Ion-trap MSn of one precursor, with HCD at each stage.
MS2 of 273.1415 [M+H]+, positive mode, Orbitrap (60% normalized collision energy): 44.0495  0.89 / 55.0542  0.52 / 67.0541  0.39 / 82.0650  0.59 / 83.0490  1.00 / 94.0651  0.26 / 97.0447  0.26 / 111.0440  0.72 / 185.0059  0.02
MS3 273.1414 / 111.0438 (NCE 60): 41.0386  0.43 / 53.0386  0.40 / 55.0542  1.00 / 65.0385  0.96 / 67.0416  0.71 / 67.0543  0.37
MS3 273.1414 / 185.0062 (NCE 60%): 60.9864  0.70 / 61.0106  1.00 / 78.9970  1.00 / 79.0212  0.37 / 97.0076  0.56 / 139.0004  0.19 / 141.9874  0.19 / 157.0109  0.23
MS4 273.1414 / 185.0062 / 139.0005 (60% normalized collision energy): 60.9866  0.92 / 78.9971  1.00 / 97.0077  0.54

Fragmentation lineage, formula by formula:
C13H19F2N2O2+, minus C7H12F2N2 gives C6H7O2+
1. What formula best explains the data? C13H18F2N2O2
2. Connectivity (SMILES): O=C(NC1CC2(C1)CC2(F)F)C12CNCC1COC2
